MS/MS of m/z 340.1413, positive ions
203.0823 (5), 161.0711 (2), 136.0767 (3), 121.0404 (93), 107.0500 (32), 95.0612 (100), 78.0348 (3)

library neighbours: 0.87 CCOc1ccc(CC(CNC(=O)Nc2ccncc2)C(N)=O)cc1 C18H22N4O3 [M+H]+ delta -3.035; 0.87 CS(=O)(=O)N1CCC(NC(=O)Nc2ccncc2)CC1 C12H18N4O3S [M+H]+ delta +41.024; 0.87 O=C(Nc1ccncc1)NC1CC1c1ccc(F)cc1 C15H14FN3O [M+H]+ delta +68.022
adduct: [M+H]+
formula: C17H17N5O3
fragments: 203.0823 C11H11N2O2+, 121.0404 C6H5N2O+, 107.0500 C7H7O+, 95.0612 C5H7N2+, 78.0348 C5H4N+
smiles: COc1ccccc1C(NC(=O)Nc1ccncc1)c1noc(C)n1
instrument: Bruker timsTOF Pro 2
collision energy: 40 eV
ccs: 184.0
